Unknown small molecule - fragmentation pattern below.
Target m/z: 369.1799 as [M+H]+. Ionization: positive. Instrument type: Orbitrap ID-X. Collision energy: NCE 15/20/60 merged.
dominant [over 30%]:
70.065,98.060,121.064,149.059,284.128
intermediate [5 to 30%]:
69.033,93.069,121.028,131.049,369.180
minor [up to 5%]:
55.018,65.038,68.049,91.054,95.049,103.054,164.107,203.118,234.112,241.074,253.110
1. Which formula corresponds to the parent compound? C21H24N2O4
2. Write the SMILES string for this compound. CCOc1ccccc1C(=O)N(CN1CCCC1=O)c1ccccc1OC
